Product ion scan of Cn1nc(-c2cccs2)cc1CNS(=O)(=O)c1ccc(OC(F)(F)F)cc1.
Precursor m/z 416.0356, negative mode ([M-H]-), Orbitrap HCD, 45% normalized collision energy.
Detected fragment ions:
strong (>30%): 224.984 [C7H4F3O3S-] 84.990 [CF3O-] 107.991 [C5H2NS-] 64.970 [HO2S-] 163.033 [C8H7N2S-]
medium (5-30%): 416.038 54.034 239.995 [C7H5F3NO3S-]
